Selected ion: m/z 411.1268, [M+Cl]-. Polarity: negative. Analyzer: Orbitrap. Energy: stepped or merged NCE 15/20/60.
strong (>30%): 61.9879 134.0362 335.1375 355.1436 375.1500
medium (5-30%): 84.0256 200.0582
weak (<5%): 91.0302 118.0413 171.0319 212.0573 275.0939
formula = C16H18F2N8O
smiles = O=C(Nc1cnn(Cc2nnc3n2CCCC3)c1)c1ccnn1CC(F)F
